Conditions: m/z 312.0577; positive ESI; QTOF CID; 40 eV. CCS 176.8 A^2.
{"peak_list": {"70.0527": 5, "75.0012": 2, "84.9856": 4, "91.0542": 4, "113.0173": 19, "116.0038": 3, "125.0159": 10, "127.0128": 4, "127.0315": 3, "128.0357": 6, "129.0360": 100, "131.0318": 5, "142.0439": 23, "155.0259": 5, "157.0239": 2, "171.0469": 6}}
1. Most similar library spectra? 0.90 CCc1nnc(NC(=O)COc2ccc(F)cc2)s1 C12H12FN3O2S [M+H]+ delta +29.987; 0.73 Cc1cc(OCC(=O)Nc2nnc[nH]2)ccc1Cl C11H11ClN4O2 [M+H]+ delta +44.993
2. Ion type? [M+H]+
3. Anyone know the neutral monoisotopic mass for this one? 311.0495
4. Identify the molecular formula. C13H14ClN3O2S
5. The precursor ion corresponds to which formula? C13H15ClN3O2S+
6. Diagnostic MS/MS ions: 125.0159 = chlorobenzyl
7. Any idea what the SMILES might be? CCc1nnc(NC(=O)COc2ccc(Cl)c(C)c2)s1
